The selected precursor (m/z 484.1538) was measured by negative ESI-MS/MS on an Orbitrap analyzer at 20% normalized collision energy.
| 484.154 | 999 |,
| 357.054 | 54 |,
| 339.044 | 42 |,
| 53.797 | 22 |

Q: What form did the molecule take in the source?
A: [M-H]-
Q: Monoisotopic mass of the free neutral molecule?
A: 485.1630
Q: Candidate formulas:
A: C24H27N3O6S (-2.0 ppm), C15H26F2N7O7P (+2.3 ppm), C24H25ClFN5O3 (-4.0 ppm), C26H29FNO3PS (+4.3 ppm); 158 CHNOPSFCl formulas within 5 ppm
Q: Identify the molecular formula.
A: C24H25ClFN5O3
Q: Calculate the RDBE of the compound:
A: 14
Q: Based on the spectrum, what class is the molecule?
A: Benzodiazines
Q: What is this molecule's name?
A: Canertinib
Q: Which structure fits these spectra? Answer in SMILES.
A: C1CN(CCCOc2cc3ncnc(Nc4ccc(F)c(Cl)c4)c3cc2NC(=O)C=C)CCO1
